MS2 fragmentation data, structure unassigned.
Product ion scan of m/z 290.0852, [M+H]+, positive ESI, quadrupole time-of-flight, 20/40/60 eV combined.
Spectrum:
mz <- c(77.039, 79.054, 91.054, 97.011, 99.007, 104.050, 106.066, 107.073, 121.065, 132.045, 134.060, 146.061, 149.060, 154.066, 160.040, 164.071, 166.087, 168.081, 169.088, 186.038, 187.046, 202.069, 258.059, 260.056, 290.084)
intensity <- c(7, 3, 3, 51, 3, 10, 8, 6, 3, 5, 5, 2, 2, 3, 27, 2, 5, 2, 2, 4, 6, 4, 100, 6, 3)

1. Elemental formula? C15H15NO3S
2. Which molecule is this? methyl 4-methyl-3-[2-(thiophen-3-yl)acetamido]benzoate
3. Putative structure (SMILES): COC(=O)c1ccc(C)c(NC(=O)Cc2ccsc2)c1
